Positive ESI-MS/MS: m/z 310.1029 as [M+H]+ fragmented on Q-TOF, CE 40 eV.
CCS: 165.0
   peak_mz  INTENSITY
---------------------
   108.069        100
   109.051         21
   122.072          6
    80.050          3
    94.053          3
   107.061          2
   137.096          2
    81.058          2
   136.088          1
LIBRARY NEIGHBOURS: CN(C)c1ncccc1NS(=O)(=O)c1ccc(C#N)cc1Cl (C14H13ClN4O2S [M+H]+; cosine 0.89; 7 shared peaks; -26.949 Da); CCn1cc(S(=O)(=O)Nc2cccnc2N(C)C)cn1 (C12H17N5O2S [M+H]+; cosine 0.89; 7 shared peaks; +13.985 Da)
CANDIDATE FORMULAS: C16H20ClNOS (+0.7 ppm), C6H18ClF2N7OS (+2.0 ppm), C14H16FN3O2S (+2.9 ppm), C16H17ClFNO2 (+7.9 ppm); 48 CHNOPSFCl formulas within 10 ppm
FORMULA: C14H16FN3O2S
FRAGMENTS: 108.069 C6H8N2+
GROUPS: sulfonamide, benzene ring, pyridine, aryl fluoride
SMILES: CN(C)c1ncccc1NS(=O)(=O)Cc1ccccc1F
